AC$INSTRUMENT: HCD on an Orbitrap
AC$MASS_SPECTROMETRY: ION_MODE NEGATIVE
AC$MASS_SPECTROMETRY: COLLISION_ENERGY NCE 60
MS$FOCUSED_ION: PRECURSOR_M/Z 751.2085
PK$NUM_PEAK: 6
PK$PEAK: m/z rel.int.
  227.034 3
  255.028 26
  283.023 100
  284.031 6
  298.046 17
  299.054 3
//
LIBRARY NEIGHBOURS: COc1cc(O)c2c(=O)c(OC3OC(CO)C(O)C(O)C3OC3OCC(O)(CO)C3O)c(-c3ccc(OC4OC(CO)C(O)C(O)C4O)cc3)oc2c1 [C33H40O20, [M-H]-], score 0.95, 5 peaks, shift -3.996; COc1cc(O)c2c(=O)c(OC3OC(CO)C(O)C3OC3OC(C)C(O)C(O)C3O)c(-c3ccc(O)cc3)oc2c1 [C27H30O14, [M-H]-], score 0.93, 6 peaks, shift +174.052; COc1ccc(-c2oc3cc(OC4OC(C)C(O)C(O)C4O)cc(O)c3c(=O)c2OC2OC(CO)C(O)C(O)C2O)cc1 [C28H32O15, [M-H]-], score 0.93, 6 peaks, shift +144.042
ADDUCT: [M-H]-
FORMULA: C34H40O19
SMILES: COc1cc(O)c2c(=O)c(OC3OC(COC(=O)CC(C)(O)CC(=O)O)C(OC4OC(C)C(O)C(O)C4O)C(O)C3O)c(-c3ccc(O)cc3)oc2c1
